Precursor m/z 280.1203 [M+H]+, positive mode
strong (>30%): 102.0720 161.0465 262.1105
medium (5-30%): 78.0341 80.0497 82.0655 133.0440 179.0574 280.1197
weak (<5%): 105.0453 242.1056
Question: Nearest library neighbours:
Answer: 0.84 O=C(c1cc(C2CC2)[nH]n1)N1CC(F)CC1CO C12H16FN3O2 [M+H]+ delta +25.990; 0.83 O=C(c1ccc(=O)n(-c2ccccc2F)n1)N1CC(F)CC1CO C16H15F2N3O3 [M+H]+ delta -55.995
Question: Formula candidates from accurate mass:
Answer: C12H14FN5O2 (-0.5 ppm), C7H14F5N5O (+4.2 ppm), C9H15F2N5O3 (-4.6 ppm), C14H17NO5 (+8.4 ppm), C12H17N5OS (-8.4 ppm); 22 CHNOPSFCl formulas within 10 ppm
Question: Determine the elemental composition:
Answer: C12H14FN5O2
Question: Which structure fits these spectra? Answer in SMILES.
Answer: Cn1nnc2c(C(=O)N3CC(F)CC3CO)ccnc21
Question: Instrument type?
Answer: Bruker timsTOF Pro 2
Question: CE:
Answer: 20/40/60 eV combined
Question: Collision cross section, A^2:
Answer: 156.8
